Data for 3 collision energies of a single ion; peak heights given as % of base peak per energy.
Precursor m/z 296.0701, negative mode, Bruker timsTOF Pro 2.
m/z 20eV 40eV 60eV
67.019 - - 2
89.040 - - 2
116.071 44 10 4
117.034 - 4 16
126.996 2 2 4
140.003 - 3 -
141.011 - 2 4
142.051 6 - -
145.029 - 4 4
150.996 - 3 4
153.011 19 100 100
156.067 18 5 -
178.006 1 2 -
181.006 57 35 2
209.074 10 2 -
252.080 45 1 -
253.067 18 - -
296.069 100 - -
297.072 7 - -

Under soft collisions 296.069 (C14H15ClNO4-) leads; under hard collisions 153.011 (C8H6ClO-) leads.
ADDUCT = [M-H]-
FRAGMENTS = 252.080 C13H15ClNO2-; 181.006 C9H6ClO2-; 156.067 C7H10NO3-; 153.011 C8H6ClO-; 117.034 C8H5O-; 116.071 C5H10NO2-
FORMULA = C14H16ClNO4
SMILES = CC(C)C(NC(=O)C1Cc2cc(Cl)ccc2O1)C(=O)O
